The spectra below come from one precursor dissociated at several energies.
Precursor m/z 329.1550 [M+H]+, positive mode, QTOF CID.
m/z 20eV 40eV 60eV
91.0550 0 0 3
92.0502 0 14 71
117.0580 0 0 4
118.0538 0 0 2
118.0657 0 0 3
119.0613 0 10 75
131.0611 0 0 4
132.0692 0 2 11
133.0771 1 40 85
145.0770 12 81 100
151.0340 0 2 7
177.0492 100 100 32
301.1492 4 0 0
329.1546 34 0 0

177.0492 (C9H9N2S+) dominates at low energy and 145.0770 (C9H9N2+) at high energy.
- So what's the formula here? C16H20N6S
- Identify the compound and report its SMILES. Cc1cccn2cc(CSc3nnnn3C3CCCCC3)nc12
- Library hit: 1-cyclohexyl-5-[({8-methylimidazo[1,2-a]pyridin-2-yl}methyl)sulfanyl]-1H-1,2,3,4-tetrazole
